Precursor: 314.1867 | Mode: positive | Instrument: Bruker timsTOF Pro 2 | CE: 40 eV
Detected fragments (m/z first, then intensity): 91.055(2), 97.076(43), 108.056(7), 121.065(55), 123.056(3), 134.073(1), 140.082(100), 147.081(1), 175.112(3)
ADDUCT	[M+H]+
FORMULA	C18H23N3O2
GROUPS	amide; methoxy; benzene ring; imidazole
SMILES	COc1ccc(C(NC(=O)c2cnc(C)n2C)C2CCC2)cc1
NAME	N-[cyclobutyl(4-methoxyphenyl)methyl]-1,2-dimethyl-1H-imidazole-5-carboxamide
